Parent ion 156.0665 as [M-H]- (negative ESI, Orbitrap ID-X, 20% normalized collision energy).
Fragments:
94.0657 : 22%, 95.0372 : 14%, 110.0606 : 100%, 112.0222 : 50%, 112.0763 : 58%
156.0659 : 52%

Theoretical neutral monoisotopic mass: 157.0739. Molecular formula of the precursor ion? C7H10NO3-. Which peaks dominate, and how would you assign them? 112.0763 C6H10NO-, 110.0606 C6H8NO-, 95.0372 C5H5NO-, 94.0657 C6H8N-. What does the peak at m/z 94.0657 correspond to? C6H8N-. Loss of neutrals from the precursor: CO2 (carbon dioxide) to 112.0763; CH2O2 (formic acid (or H2O + CO)) to 110.0606. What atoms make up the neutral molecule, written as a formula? C7H11NO3. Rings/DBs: 3. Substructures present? carboxylic acid; amide. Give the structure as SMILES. CN(C)C(=O)C1(C(=O)O)CC1.
